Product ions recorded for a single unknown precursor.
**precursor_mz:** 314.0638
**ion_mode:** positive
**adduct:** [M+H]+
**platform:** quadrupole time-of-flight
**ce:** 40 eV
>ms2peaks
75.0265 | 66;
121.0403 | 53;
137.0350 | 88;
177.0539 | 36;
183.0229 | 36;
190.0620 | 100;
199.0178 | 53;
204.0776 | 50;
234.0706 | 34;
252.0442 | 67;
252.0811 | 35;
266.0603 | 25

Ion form [M+H]+; neutral M computed as 314.0638 - 1.0073 = 313.0565.
10 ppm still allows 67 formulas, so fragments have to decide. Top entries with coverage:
C7H10F3N7O2S -1.1 ppm, 86%
C8H14F2N5O2PS -2.8 ppm, 90%
C12H15N3O3S2 +3.3 ppm, 100%
The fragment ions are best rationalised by C12H15N3O3S2 (delta +3.3 ppm, RDBE 7).
How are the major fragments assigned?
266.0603 C11H12N3O3S+, loss of methanethiol (CH4S)
252.0442 C10H10N3O3S+, loss of C2H6S
234.0706 C11H12N3OS+, loss of CH4O2S
75.0265 C3H7S+, loss of C9H9N3O3S
Q: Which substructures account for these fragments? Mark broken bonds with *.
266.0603 *C(C)Cc1nc(-c2ccnc(S(C)(=O)=O)c2)no1
234.0706 *c1cc(-c2noc(CC(C)SC)n2)ccn1
75.0265 *C(C)SC
The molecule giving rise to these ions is CSC(C)Cc1nc(-c2ccnc(S(C)(=O)=O)c2)no1 (C12H15N3O3S2).
